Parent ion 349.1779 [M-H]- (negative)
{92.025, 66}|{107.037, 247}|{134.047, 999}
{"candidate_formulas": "C19H22N6O (-1.0 ppm), C17H31ClO5 (-2.4 ppm), C23H26O3 (-8.6 ppm), C15H28ClFN4O2 (-9.4 ppm); 41 CHNOPSFCl formulas within 10 ppm", "formula": "C19H22N6O", "fragments": "134.047 C5H4N5-", "diagnostic_ions": "134.047 = deprotonated adenine", "smiles": "CC(C(=O)Nc1ccc2c(c1)CCCCC2)n1cnc2c(N)ncnc21", "name": "2-(6-amino-9H-purin-9-yl)-N-{6,7,8,9-tetrahydro-5H-benzo[7]annulen-2-yl}propanamide", "instrument": "Bruker timsTOF Pro 2", "collision_energy": "60 eV", "ccs": "207.4"}
